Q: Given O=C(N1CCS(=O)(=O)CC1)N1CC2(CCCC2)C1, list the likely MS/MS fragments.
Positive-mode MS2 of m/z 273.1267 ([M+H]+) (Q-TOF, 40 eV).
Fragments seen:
strong (>30%): 95.086 [C7H11+]
medium (5-30%): 93.071 [C7H9+] 81.070 [C6H9+] 67.055 [C5H7+] 77.039 [C6H5+]
weak (<5%): 91.054 [C7H7+] 136.043 [C4H10NO2S+] 138.092 [C8H12NO+] 79.054 [C6H7+] 133.991 [C3H4NO3S+] 162.022 [C5H8NO3S+]
